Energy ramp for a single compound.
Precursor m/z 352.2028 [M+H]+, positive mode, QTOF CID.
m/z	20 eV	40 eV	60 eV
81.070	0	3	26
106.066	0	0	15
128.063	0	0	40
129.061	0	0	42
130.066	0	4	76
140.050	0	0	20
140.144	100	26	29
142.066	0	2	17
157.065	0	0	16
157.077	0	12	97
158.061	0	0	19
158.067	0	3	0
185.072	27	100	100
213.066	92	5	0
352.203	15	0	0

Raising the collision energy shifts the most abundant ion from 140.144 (C9H18N+) to 185.072 (C11H9N2O+).
Formula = C21H25N3O2
Smiles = C(C(=O)N1CCCC2(CCCC2)C1)n1nc(-c2ccccc2)ccc1=O
